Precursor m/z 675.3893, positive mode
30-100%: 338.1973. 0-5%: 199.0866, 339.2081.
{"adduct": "[2M+H]+", "formula": "C19H23N5O", "fragments": "338.1973 C19H24N5O+; 199.0866 C12H11N2O+", "groups": "amide, benzene ring, pyridine, imidazole", "smiles": "CC(CNC(=O)c1cc(N(C)C)nc2ccccc12)Cn1ccnc1", "instrument": "Bruker timsTOF Pro 2", "collision_energy": "20 eV", "ccs": "246.1"}
